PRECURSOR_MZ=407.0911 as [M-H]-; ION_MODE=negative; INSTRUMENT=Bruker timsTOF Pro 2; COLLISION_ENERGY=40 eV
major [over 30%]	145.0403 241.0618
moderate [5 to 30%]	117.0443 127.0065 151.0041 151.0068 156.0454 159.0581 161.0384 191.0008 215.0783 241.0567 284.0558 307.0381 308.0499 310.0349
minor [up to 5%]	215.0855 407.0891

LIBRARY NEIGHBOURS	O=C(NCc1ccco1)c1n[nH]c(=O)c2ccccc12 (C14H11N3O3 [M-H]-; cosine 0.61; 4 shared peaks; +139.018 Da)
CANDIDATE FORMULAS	C21H17ClN4O3 (-1.3 ppm), C16H25O8PS (-5.9 ppm), C14H26ClFO8S (-9.1 ppm); 218 CHNOPSFCl formulas within 10 ppm
FORMULA	C21H17ClN4O3
FRAGMENTS	307.0381 C16H8ClN4O-, 191.0008 C9H4ClN2O-, 151.0068 C7H4ClN2-, 145.0403 C8H5N2O-, 117.0443 C7H5N2-
SMILES	O=C(NCc1ccco1)c1ccccc1NCc1cc(=O)n2cc(Cl)ccc2n1
NAME	2-[({7-chloro-4-oxo-4H-pyrido[1,2-a]pyrimidin-2-yl}methyl)amino]-N-[(furan-2-yl)methyl]benzamide
